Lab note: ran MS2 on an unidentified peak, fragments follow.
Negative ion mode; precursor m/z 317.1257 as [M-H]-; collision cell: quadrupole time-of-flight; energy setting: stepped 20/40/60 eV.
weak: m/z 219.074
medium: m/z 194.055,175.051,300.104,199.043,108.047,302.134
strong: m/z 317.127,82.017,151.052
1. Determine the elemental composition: C15H18N4O4
2. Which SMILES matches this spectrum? COc1cc(C)cnc1C(=O)NC1COCC1Oc1cn[nH]c1
